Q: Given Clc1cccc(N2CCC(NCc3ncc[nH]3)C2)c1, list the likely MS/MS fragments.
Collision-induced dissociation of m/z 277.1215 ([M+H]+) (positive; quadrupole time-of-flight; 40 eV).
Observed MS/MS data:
- 69.045[31] (C3H5N2+)
- 81.045[100] (C4H5N2+)
- 82.065[12] (C5H8N+)
- 111.000[9] (C6H4Cl+)
- 117.058[7] (C8H7N+)
- 138.011[27] (C7H5ClN+)
- 140.027[17] (C7H7ClN+)
- 143.073[12] (C10H9N+)
- 152.027[6] (C8H7ClN+)
- 178.042[30] (C10H9ClN+)
- 180.058[97] (C10H11ClN+)
